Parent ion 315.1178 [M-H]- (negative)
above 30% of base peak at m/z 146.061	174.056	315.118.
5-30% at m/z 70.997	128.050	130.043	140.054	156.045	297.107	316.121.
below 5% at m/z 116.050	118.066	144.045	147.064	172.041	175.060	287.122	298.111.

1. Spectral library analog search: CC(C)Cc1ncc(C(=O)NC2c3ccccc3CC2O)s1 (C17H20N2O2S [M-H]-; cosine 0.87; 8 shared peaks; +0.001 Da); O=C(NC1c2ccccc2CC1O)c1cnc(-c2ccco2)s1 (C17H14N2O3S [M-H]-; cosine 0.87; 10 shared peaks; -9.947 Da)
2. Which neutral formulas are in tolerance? C17H20N2O2S (+1.7 ppm), C14H21FN2O3S (-1.9 ppm), C15H22FO4P (+3.5 ppm), C19H21ClO2 (+6.5 ppm), C12H18F2N6S (-9.8 ppm); 52 CHNOPSFCl formulas within 10 ppm
3. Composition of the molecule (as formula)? C17H20N2O2S
4. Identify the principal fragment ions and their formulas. 297.107 C17H17N2OS-, 287.122 C16H19N2OS-, 174.056 C10H8NO2-, 156.045 C10H6NO-, 146.061 C9H8NO-, 140.054 C7H10NS-, 130.043 C9H6O-, 128.050 C9H6N-
5. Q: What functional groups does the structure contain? amide; alcohol; benzene ring; thiazole
6. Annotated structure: CCCc1nc(C)c(C(=O)NC2c3ccccc3CC2O)s1
7. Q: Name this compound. N-(2-hydroxy-2,3-dihydro-1H-inden-1-yl)-4-methyl-2-propyl-1,3-thiazole-5-carboxamide
8. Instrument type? Bruker timsTOF Pro 2
9. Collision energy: 20/40/60 eV combined
10. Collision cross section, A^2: 181.8
